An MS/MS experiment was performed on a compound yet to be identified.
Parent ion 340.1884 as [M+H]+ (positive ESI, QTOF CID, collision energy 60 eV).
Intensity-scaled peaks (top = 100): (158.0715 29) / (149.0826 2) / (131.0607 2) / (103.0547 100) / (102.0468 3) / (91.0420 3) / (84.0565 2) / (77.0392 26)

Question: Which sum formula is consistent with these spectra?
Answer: C17H21N7O
Question: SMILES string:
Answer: COC1CC(c2nc(C)n[nH]2)N(Cc2cnn(-c3ccccc3)n2)C1
